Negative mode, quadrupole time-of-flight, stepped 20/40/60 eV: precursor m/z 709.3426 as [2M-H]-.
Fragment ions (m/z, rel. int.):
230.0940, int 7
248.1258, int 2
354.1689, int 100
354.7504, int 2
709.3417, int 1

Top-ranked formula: C17H21N7O2. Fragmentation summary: 354.1689 C17H20N7O2-; 230.0940 C12H12N3O2-. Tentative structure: c1(C(CCC)NC(=O)c2cnn(Cc3ccc(OC)cc3)c2)nnn[nH]1.
